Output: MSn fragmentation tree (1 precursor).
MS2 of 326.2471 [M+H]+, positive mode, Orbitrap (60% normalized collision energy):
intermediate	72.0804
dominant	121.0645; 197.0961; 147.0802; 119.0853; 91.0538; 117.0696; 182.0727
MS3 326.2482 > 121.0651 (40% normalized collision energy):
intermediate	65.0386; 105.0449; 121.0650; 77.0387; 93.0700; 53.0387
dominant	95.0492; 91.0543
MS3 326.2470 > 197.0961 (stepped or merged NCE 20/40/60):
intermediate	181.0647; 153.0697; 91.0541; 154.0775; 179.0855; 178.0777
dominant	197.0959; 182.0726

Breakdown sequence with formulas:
C22H32NO+ -(C14H23N)-> C8H9O+
C22H32NO+ -(C8H19N)-> C14H13O+
FORMULA: C22H31NO
NAME: tolterodine
SMILES: Cc1ccc(O)c(C(CCN(C(C)C)C(C)C)c2ccccc2)c1
